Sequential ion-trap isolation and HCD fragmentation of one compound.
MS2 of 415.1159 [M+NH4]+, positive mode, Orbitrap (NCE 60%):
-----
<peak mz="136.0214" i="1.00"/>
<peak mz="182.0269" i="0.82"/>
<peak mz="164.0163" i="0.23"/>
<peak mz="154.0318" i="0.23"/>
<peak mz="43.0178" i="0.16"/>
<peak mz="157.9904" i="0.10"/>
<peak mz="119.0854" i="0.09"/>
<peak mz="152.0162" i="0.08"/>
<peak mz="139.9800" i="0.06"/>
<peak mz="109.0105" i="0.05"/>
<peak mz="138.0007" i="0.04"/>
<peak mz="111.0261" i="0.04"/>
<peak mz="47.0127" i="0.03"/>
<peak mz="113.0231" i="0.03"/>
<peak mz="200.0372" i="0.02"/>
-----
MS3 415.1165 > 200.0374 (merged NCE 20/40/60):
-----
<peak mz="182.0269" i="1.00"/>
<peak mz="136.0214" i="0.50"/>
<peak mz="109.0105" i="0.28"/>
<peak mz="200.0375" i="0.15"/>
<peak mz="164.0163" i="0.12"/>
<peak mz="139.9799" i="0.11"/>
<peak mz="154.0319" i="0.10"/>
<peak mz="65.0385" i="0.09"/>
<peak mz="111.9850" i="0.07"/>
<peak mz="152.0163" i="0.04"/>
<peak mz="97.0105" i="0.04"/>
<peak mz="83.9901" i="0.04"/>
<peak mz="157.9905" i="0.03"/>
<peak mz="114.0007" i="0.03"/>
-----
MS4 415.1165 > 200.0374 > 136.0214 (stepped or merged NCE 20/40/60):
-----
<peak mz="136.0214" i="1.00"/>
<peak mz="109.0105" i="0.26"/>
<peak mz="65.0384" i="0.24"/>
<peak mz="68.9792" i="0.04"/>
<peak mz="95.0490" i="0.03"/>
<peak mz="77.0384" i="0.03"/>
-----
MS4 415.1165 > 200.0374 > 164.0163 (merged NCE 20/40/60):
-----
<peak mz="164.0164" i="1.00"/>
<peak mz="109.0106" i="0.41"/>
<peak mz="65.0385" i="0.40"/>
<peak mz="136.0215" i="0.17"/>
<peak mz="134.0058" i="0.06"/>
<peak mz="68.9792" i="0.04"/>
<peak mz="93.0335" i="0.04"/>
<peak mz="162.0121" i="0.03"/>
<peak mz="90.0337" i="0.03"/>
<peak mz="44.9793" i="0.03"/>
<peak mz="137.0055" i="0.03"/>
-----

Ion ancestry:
C17H23N2O8S+ -(C9H13NO5)-> C8H10NO3S+ -(CH4O3)-> C7H6NS+
C17H23N2O8S+ -(C9H13NO5)-> C8H10NO3S+ -(H4O2)-> C8H6NOS+
Question: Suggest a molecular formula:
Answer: C17H19NO8S
Question: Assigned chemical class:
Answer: Amino acids, peptides, and analogues
Question: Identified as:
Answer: Faropenem daloxate
Question: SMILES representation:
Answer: Cc1oc(=O)oc1COC(=O)C1=C(C2CCCO2)SC2C(C(C)O)C(=O)N12
